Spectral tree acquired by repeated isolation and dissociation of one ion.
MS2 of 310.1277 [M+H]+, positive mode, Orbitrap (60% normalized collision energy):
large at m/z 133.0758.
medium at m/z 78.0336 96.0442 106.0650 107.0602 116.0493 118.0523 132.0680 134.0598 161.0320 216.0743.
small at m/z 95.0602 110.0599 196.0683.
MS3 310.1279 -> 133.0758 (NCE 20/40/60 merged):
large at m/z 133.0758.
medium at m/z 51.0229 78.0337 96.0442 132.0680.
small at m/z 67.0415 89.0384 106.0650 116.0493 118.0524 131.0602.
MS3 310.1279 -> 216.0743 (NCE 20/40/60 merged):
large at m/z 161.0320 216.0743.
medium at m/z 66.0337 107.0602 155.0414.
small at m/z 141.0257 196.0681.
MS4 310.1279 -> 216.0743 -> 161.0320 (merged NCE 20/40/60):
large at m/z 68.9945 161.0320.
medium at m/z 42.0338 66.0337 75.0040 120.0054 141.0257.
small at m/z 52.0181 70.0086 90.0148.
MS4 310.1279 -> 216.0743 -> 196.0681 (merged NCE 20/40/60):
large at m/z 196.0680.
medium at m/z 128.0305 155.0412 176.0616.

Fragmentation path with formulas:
C14H15F3N5+ -(C6H6F3N3)-> C8H9N2+
C14H15F3N5+ -(C5H6N2)-> C9H9F3N3+ -(C3H5N)-> C6H4F3N2+
C14H15F3N5+ -(C5H6N2)-> C9H9F3N3+ -(FH)-> C9H8F2N3+
- State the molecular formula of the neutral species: C14H14F3N5
- Structural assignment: Cc1nc(NC2CN(c3ccccn3)C2)cc(C(F)(F)F)n1
